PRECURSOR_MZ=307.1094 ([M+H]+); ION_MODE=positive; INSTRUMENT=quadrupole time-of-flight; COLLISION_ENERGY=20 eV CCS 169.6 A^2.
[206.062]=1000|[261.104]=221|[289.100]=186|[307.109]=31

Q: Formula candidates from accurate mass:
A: C15H21ClF2S (+0.2 ppm), C15H15FN2O4 (+1.8 ppm), C12H19ClF4O2 (+3.8 ppm), C11H21ClF2O5 (-8.0 ppm); 54 CHNOPSFCl formulas within 10 ppm
Q: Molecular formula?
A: C15H15FN2O4
Q: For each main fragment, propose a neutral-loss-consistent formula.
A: 289.100 C15H14FN2O3+; 261.104 C14H14FN2O2+; 206.062 C11H9FNO2+
Q: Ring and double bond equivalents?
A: 9
Q: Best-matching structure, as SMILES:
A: O=C(NC1(C(=O)O)CC1)c1cc(N2CCCC2=O)ccc1F
